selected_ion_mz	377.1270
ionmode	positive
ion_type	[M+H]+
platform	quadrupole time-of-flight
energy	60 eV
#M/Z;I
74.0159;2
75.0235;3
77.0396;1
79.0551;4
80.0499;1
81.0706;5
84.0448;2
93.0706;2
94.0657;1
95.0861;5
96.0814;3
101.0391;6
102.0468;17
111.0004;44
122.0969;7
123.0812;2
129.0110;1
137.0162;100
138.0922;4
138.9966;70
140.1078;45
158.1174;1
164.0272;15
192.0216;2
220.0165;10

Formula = C19H21ClN2O4
Smiles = O=C(O)CCC1CCCCN1C(=O)Cc1coc(-c2ccc(Cl)cc2)n1
